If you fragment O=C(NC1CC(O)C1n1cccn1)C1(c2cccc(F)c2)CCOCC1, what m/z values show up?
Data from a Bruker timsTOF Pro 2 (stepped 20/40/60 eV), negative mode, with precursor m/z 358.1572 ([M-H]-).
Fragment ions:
MAJOR (> 30 %)	179.087 340.147 358.158
MODERATE (5–30 %)	135.058 177.072 188.052 248.109
MINOR (≤ 5 %)	67.031 121.045 149.077 160.052 272.109
CCS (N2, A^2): 178.6
